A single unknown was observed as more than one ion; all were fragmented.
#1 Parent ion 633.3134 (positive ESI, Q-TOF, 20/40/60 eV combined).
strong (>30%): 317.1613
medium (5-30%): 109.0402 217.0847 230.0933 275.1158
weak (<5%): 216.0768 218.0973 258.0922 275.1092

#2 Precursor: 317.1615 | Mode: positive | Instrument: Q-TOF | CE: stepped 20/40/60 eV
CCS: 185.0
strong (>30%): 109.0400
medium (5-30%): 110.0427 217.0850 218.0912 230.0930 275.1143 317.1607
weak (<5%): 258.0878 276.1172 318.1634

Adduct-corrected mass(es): 316.1531 from 633.3134 as [2M+H]+; 316.1542 from 317.1615 as [M+H]+.
{"formula": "C16H20N4O3", "fragments": "from the [M+H]+ precursor, 275.1143 C13H15N4O3+; 258.0878 C13H12N3O3+; 230.0930 C12H12N3O2+; 218.0912 C11H12N3O2+; 109.0400 C5H5N2O+", "smiles": "O(CC(=O)NC(C)C)c1ccc(NC(=O)c2cnn(C)c2)cc1"}
